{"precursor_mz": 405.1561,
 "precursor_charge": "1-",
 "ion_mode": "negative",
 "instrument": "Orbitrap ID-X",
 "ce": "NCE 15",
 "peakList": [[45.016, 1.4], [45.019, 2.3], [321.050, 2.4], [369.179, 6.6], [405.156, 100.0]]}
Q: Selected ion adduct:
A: [M+Cl]-
Q: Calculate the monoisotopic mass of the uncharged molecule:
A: 370.1868
Q: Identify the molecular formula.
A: C19H25F3N2O2
Q: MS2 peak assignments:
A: 369.179 C19H24F3N2O2-
Q: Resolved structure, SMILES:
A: CCC(C)C(NC(C)=O)C(=O)NC1CC(c2ccc(C(F)(F)F)cc2)C1
